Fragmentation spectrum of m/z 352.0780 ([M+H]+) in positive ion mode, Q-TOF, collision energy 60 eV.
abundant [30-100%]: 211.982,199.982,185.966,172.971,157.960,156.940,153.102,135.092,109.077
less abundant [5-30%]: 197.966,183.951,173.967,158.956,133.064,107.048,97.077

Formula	C14H18BrN5O
Name	4-(5-bromopyrimidin-2-yl)-2-[(3,5-dimethyl-1H-pyrazol-1-yl)methyl]morpholine
Smiles	Cc1cc(C)n(CC2CN(c3ncc(Br)cn3)CCO2)n1
